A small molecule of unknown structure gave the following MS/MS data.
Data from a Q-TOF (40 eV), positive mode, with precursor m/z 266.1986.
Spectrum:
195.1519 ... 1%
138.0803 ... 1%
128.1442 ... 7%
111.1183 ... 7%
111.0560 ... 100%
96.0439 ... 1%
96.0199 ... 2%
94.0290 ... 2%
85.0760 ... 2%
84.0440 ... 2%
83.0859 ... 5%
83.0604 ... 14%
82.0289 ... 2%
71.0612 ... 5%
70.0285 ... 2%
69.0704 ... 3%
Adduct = [M+H]+
Neutral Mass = 265.1903
Precursor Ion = C13H24N5O+
Fragments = 128.1442 C8H18N+; 111.1183 C8H15+; 83.0859 C6H11+
Formula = C13H23N5O
Rdbe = 5
Groups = amide; primary amine
Smiles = NCCn1cc(C(=O)NCCC2CCCCC2)nn1
